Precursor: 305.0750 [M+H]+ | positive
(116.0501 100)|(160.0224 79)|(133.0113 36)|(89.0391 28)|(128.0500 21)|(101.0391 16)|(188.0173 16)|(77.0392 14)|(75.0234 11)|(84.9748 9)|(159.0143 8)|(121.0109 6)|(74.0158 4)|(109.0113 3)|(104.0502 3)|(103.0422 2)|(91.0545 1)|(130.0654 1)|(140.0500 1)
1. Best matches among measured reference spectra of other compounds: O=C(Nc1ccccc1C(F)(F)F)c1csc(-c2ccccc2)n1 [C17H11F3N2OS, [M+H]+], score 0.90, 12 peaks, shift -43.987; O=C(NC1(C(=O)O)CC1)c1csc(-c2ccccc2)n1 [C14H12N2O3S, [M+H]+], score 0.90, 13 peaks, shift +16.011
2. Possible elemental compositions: C8H17ClN2O8 (+1.3 ppm), C18H12N2OS (+2.3 ppm), C20H13ClO (+7.3 ppm); 67 CHNOPSFCl formulas within 10 ppm
3. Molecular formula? C18H12N2OS
4. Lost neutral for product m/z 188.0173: C8H7N
5. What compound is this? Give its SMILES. C#Cc1cccc(NC(=O)c2csc(-c3ccccc3)n2)c1
6. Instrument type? Bruker timsTOF Pro 2
7. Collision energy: 60 eV
8. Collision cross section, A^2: 173.8
